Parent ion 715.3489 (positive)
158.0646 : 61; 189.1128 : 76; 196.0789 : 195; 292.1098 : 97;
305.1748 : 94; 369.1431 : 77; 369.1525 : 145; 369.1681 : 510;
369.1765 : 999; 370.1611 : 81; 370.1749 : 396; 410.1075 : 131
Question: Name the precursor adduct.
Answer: [2M+Na]+
Question: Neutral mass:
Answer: 346.1794
Question: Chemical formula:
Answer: C21H22N4O
Question: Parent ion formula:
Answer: C42H44N8NaO2+
Question: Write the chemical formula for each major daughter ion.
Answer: 369.1681 C21H22N4NaO+
Question: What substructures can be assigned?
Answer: amide, benzene ring, pyridine, piperidine, pyrazole
Question: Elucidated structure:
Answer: Cc1nc(-c2ccccc2)ccc1C(=O)N1CCCC(n2cccn2)C1
Question: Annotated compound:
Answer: 2-methyl-6-phenyl-3-[3-(1H-pyrazol-1-yl)piperidine-1-carbonyl]pyridine
Question: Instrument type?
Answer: Bruker timsTOF Pro 2
Question: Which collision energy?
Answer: 60 eV
Question: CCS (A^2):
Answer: 268.9
